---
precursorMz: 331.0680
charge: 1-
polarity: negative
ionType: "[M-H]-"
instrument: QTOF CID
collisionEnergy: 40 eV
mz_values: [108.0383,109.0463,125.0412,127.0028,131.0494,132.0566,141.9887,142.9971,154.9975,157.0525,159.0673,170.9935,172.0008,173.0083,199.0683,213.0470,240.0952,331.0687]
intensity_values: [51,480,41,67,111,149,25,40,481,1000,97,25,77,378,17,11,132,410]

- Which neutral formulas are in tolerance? C13H20Cl2F2O3 (-1.4 ppm), C15H13FN4O2S (+2.9 ppm), C12H17N2O7P (-6.2 ppm), C9H16Cl2F2N6O (+6.6 ppm), C12H19F3O3S2 (+7.5 ppm); 88 CHNOPSFCl formulas within 10 ppm
- Top-ranked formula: C15H13FN4O2S
- What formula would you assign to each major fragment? 173.0083 C7H6FO2S-, 159.0673 C8H7N4-, 157.0525 C8H5N4-, 154.9975 C7H4FOS-, 142.9971 C6H4FOS-, 127.0028 C6H4FS-, 109.0463 C7H6F-, 108.0383 C7H5F-
- Precursor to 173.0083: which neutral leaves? C8H6N4
- SMILES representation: Cc1cc(F)ccc1S(=O)(=O)Nc1cnccc1-n1cccn1
